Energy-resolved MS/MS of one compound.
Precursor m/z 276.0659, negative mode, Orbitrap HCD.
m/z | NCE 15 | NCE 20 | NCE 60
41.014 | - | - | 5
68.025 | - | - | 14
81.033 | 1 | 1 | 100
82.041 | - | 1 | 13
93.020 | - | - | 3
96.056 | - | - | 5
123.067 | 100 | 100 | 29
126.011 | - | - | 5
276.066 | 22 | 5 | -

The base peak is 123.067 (C5H7N4-) when the collision energy is low and 81.033 (C3H3N3-) when it is high.
{"adduct": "[M-H]-", "fragments": "123.067 C5H7N4-; 82.041 C3H4N3-; 81.033 C3H3N3-; 68.025 C2H2N3-", "formula": "C12H12ClN5O", "smiles": "O=C(Nc1ccccc1Cl)N1CCn2cnnc2C1"}
